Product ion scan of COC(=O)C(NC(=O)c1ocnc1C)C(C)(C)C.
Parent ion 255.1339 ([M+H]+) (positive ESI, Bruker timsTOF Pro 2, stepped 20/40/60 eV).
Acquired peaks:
69.0702 2 C5H9+
82.0288 8 C4H4NO+
84.0445 28 C4H6NO+
86.0967 9 C5H12N+
110.0238 17 C5H4NO2+
127.0503 4 C5H7N2O2+
195.1136 100 C10H15N2O2+
255.1344 79 C12H19N2O4+
CCS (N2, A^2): 166.8
